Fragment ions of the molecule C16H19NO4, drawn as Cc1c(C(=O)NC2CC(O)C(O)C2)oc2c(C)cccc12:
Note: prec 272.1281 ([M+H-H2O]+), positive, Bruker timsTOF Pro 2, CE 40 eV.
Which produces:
m/z INTENSITY
77.0365 2
83.0486 7
110.0731 2
115.0546 10
116.0634 2
117.0709 9
119.0859 16
144.0814 55
147.0817 2
173.0608 100
190.0875 8
